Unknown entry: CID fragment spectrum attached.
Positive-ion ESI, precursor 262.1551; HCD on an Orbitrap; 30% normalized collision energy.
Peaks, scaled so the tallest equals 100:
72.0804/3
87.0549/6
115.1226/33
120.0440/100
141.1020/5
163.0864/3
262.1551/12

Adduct [M+H]+ -> M = 262.1551 - 1.0073 = 261.1478 Da
There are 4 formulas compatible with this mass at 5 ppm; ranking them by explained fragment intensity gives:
C14H19N3O2 +0.4 ppm, 100%
C11H20FN3O3 -4.0 ppm, 31%
C9H20ClN7 +3.6 ppm, 26%
C7H19N9S -2.3 ppm, 24%
Fragment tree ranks C14H19N3O2 first (+0.4 ppm, RDBE 7).
Proposed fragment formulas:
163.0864 C9H11N2O+, loss of C5H9NO
141.1020 C7H13N2O+, loss of C7H7NO
120.0440 C7H6NO+, loss of C7H14N2O
115.1226 C6H15N2+, loss of C8H5NO2
87.0549 C3H7N2O+, loss of C11H13NO
Verdict: CCCC1C(=O)NCCN1C(=O)Cc1ccncc1 (formula C14H19N3O2).
Why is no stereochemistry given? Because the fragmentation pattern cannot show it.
